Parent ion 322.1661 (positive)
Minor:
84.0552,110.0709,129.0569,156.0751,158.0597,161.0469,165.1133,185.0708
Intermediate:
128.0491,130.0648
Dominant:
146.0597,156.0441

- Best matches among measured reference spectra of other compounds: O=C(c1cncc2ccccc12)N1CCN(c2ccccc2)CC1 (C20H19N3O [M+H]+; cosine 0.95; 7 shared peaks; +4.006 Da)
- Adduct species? [M+H]+
- Formulas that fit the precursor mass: C18H19N5O (-0.4 ppm), C12H24ClF4N3 (-2.1 ppm), C15H28FNOS2 (-2.5 ppm); 13 CHNOPSFCl formulas within 5 ppm
- Neutral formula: C18H19N5O
- Rings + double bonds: 12
- Substructures: amide; benzene ring; pyridine; piperidine
- So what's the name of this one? 6-[4-(5-METHYL-4H-1,2,4-TRIAZOL-3-YL)PIPERIDINE-1-CARBONYL]QUINOLINE
- Assigned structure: Cc1nc(C2CCN(C(=O)c3ccc4ncccc4c3)CC2)n[nH]1
- MS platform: Orbitrap ID-X
- Which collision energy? NCE 60%
